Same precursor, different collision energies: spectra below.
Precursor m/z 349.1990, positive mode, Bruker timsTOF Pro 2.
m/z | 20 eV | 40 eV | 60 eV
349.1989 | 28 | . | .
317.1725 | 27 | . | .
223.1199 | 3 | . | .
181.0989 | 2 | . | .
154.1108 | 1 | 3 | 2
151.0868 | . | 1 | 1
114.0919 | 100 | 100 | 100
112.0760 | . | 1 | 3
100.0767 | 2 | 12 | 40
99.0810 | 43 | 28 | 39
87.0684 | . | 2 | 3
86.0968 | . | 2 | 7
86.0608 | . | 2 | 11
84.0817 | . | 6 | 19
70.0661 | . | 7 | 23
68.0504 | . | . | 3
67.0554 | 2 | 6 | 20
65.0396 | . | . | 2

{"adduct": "[M+H]+", "formula": "C16H24N6O3", "smiles": "o1nc(C2(OC)CCCC2)nc1-c1cn(CCN2CCOCC2)nn1"}
